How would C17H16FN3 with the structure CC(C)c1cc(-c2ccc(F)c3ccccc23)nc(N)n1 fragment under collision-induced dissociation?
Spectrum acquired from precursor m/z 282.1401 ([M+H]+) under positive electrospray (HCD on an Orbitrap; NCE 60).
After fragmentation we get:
67.029,7; 69.070,4; 95.060,4; 121.063,4; 171.061,6;
213.083,3; 225.095,9; 238.078,12; 250.091,3; 266.109,100;
267.117,16; 282.141,13
